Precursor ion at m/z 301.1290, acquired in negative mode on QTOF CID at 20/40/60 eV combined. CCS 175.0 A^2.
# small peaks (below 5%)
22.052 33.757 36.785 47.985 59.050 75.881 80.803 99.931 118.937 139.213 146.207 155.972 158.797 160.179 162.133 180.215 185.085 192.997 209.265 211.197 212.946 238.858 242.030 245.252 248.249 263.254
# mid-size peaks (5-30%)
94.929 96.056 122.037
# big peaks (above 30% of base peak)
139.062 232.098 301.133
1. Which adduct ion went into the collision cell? [M-H]-
2. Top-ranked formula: C15H18N4O3
3. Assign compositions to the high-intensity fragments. 139.062 C5H7N4O-, 122.037 C5H4N3O-, 96.056 C4H6N3-
4. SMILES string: c1cc2c(c(OC)c1)OCC(NC(=O)Nc1cnn(C)c1)C2
